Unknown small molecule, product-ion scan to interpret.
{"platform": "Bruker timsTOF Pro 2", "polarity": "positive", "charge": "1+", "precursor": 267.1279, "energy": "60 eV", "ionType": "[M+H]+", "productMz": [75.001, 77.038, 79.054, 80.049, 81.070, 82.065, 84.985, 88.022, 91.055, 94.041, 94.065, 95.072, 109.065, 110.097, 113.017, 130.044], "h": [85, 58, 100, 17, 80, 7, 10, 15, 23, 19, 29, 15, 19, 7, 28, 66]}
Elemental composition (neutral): C12H18N4OS. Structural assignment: CCc1nnc(NC(=O)C2CC23CCNCC3)s1.
